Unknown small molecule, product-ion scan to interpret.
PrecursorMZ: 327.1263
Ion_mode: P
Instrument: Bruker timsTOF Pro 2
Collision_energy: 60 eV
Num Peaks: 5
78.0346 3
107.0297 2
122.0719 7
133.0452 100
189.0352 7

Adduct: [M+H]+
Peak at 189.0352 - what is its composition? C11H6FO2+
Which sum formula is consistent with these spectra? C17H15FN4O2
Groups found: amide; benzene ring; furan; aryl fluoride
Putative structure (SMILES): O=C(NC1CCc2ncnn2C1)c1ccc(-c2ccccc2F)o1
